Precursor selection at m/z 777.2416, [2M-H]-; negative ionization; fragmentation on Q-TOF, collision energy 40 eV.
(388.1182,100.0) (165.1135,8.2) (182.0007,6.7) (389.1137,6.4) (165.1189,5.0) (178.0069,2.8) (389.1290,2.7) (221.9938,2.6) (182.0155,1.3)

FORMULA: C18H20ClN5O3
RDBE: 11
GROUPS: amide, lactam, benzene ring, piperidine, aryl chloride
SMILES: Cc1nc(C2CCCN(C(=O)CN3C(=O)COc4ccc(Cl)cc43)C2)n[nH]1
